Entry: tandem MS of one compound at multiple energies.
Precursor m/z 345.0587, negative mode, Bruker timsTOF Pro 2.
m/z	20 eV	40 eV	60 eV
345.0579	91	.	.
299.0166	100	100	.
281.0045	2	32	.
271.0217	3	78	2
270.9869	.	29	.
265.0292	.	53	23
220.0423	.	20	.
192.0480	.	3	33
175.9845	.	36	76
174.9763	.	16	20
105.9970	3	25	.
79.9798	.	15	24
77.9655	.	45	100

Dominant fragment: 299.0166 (C11H11N2O4S2-) at low energy, 77.9655 (NO2S-) at high energy.
Which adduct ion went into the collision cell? [M-H]-
What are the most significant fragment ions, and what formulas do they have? 299.0166 C11H11N2O4S2-; 281.0045 C11H9N2O3S2-; 271.0217 C10H11N2O3S2-; 270.9869 C9H7N2O4S2-; 220.0423 C11H10NO2S-; 192.0480 C10H10NOS-; 175.9845 C5H6NO2S2-; 79.9798 H2NO2S-
What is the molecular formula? C13H18N2O5S2
Annotation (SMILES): CCOC(=O)C1CCCN1C(=O)c1sc(S(N)(=O)=O)cc1C
